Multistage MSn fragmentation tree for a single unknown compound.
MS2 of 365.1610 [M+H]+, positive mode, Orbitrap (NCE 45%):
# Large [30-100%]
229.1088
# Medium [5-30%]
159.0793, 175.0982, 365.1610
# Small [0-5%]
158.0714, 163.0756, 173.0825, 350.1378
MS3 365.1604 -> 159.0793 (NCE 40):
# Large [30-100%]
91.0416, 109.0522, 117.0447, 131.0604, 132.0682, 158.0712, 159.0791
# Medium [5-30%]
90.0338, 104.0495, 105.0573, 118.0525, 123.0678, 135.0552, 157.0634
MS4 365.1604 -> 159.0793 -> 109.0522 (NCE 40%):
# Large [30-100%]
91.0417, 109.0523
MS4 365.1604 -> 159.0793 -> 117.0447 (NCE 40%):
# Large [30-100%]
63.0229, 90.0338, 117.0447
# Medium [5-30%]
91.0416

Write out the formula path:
C20H21N4O3+ -(C11H12NO3)-> C9H9N3+ -(C2H4N)-> C7H5N2+
Q: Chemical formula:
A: C20H20N4O3
Q: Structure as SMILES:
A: COc1ccc2c(c1)CC(C(=O)NCc1ccnc(-n3ccnc3)c1)CO2
